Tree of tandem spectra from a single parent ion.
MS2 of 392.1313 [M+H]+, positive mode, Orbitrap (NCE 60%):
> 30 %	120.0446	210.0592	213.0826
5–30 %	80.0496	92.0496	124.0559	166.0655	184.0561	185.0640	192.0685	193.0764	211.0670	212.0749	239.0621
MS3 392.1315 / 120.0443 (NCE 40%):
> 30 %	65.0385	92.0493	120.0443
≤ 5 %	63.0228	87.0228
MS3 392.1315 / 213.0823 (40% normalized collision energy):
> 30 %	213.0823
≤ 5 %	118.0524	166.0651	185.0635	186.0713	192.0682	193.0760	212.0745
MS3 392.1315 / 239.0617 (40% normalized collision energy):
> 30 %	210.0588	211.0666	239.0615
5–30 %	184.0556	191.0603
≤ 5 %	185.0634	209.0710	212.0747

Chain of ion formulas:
C21H16F2N5O+, minus C14H10F2N4 gives C7H6NO+
Formula	C21H15F2N5O
Smiles	c1cccc(F)c1-n1nnc(C(=O)Nc2cccc(F)c2C)c1-c1ccncc1
